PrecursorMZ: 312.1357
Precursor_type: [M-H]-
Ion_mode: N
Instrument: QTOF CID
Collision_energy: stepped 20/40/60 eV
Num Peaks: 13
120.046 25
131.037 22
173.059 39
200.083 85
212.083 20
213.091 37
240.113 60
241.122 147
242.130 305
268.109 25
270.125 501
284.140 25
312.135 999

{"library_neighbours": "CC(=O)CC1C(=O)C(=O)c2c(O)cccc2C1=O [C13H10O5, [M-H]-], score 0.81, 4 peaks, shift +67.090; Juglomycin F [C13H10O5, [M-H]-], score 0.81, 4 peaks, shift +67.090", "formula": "C17H19N3O3", "fragments": "270.125 C15H16N3O2-, 242.130 C14H16N3O-, 200.083 C11H10N3O-", "groups": "amide, benzene ring, pyrazole", "smiles": "CC(=O)Nc1[nH]nc(C2CCCC2)c1-c1ccc2c(c1)OCO2"}
